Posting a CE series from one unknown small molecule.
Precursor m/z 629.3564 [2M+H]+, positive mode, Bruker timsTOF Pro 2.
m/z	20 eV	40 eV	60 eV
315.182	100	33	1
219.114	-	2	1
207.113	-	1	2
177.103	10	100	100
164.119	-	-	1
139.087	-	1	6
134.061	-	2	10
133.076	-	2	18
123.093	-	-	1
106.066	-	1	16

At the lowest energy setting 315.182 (C17H23N4O2+) is the base peak; at the highest, 177.103 (C10H13N2O+) is.
{"fragments": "315.182 C17H23N4O2+, 177.103 C10H13N2O+, 134.061 C8H8NO+, 133.076 C8H9N2+, 106.066 C7H8N+", "formula": "C17H22N4O2", "smiles": "Cc1cnc(C(=O)N2CCOCC2c2c(C)n[nH]c2C)c(C)c1"}
